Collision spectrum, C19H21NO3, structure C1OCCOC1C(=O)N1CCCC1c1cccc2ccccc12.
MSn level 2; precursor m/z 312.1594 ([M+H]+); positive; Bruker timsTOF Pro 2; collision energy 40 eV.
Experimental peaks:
>30%: 165.071	166.079	181.102 | 5-30%: 70.066	87.045	141.071	153.071	179.087
